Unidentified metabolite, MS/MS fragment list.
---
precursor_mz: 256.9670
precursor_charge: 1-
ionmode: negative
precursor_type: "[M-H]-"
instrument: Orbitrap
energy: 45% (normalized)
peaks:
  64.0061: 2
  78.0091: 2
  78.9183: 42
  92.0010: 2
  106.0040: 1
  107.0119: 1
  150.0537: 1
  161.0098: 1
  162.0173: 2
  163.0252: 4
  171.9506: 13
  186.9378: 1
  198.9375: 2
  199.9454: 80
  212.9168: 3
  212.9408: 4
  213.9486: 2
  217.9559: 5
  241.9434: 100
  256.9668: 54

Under [M-H]-, neutral M equals 256.9670 + 1.0073 = 257.9743 Da.
Allowing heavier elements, C7H7BrN4O2 fits at -3.7 ppm (RDBE 6).
Interpreting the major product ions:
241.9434 C6H3BrN4O2-, loss of a methyl radical (CH3)
212.9408 C5H2BrN4O-, loss of C2H4O
163.0252 C6H3N4O2-, loss of CH3Br
78.9183 Br-, loss of C7H6N4O2; bromide
The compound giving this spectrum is 8-Bromotheophylline, C7H7BrN4O2, SMILES Cn1c(=O)c2[nH]c(Br)nc2n(C)c1=O.
Can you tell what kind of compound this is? Imidazopyrimidines / Purines and purine derivatives
